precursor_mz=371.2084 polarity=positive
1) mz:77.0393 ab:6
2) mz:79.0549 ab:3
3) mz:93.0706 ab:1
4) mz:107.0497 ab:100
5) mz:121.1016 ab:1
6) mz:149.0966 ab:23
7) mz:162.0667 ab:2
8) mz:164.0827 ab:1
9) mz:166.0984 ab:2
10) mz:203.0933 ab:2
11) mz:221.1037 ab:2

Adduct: [M+H]+
Candidate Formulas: C20H26N4O3 (+1.7 ppm), C15H32FN2O5P (-5.8 ppm), C16H32ClFN2O4 (-6.3 ppm); 57 CHNOPSFCl formulas within 10 ppm
Formula: C20H26N4O3
Rdbe: 10
Groups: amide, benzene ring, morpholine, pyrimidine
Smiles: CC(C)Oc1cccc(CN(C)C(=O)c2ccnc(N3CCOCC3)n2)c1
Name: N-methyl-2-(morpholin-4-yl)-N-{[3-(propan-2-yloxy)phenyl]methyl}pyrimidine-4-carboxamide
Instrument: Bruker timsTOF Pro 2
Collision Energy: 40 eV
Ccs: 190.7
